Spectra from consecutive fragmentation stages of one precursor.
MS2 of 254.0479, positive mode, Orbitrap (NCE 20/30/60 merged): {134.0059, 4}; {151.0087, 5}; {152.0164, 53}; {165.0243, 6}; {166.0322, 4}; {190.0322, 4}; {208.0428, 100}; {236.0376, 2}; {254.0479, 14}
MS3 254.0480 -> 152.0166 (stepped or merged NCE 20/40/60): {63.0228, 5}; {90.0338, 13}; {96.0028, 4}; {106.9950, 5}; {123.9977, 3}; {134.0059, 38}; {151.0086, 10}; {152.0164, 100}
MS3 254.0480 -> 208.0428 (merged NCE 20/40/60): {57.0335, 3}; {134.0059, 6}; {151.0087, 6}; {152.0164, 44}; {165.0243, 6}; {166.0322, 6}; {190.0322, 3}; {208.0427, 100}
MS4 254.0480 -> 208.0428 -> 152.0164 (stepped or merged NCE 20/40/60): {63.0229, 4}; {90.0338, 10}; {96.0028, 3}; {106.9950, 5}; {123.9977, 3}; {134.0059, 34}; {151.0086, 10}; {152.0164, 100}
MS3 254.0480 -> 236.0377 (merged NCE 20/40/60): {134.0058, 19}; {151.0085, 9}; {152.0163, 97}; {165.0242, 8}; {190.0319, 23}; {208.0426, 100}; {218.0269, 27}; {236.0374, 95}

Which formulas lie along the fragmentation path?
C11H12NO4S+ -(C4H6O3)-> C7H6NOS+
C11H12NO4S+ -(CH2O2)-> C10H10NO2S+ -(C3H4O)-> C7H6NOS+
C11H12NO4S+ -(H2O)-> C11H10NO3S+
1. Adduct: [M+H]+
2. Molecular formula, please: C11H11NO4S
3. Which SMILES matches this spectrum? CC(O)(Cn1ccc2sccc2c1=O)C(=O)O
